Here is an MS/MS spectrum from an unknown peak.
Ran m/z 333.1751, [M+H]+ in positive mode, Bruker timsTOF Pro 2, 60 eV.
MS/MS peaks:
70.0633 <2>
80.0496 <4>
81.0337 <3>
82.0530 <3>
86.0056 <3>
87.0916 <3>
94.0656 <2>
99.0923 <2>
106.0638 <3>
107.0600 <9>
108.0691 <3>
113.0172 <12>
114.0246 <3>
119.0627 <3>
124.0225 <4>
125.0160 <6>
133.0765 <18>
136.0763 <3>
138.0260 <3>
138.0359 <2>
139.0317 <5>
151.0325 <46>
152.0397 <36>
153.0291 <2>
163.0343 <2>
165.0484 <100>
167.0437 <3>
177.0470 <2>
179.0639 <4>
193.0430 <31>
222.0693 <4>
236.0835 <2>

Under [M+H]+, neutral M equals 333.1751 - 1.0073 = 332.1678 Da.
Of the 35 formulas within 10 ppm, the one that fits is C17H24N4OS (+2.2 ppm, RDBE 8).
Annotated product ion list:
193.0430 C9H9N2OS+, loss of C8H16N2
165.0484 C8H9N2S+, loss of C9H16N2O
152.0397 C7H8N2S+, loss of C10H17N2O
151.0325 C7H7N2S+, loss of C10H18N2O
133.0765 C8H9N2+, loss of C9H16N2OS
125.0160 C5H5N2S+, loss of C12H20N2O
107.0600 C6H7N2+, loss of C11H18N2OS
Product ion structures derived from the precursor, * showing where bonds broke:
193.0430 *C(=O)CCc1csc2nc(C)cn12
165.0484 *CCc1csc2nc(C)cn12
152.0397 *Cc1csc2nc(C)cn12
151.0325 *Cc1csc2nc(C)cn12
Compound: 1-[4-(cyclopropylmethyl)piperazin-1-yl]-3-{6-methylimidazo[2,1-b][1,3]thiazol-3-yl}propan-1-one. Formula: C17H24N4OS. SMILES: Cc1cn2c(CCC(=O)N3CCN(CC4CC4)CC3)csc2n1.
